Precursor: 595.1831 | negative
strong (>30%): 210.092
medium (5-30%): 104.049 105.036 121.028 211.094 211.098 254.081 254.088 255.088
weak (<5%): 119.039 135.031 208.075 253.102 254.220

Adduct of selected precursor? [2M-H]-
Predicted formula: C16H14N2O4
Give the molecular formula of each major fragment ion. 254.081 C15H12NO3-, 210.092 C14H12NO-, 121.028 C7H5O2-
Any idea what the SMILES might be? NC(=O)C(NC(=O)c1ccc(C(=O)O)cc1)c1ccccc1
Proposed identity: 4-{[carbamoyl(phenyl)methyl]carbamoyl}benzoic acid
MS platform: Bruker timsTOF Pro 2
Collision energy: 60 eV
Collision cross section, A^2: 242.3
